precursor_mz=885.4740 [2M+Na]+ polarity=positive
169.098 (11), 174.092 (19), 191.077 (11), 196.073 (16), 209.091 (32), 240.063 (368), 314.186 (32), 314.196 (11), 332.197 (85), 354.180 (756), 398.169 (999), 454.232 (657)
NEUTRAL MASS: 431.2420
FORMULA: C23H33N3O5
FRAGMENTS: 454.232 C23H33N3NaO5+, 398.169 C19H25N3NaO5+, 354.180 C18H25N3NaO3+, 332.197 C18H26N3O3+, 240.063 C12H11NNaO3+
SMILES: C(O)C1c2ccccc2CCN1C(=O)C(=O)NCC1CCCCN1C(=O)OC(C)(C)C
INSTRUMENT: Bruker timsTOF Pro 2
COLLISION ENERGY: 60 eV
CCS: 291.3
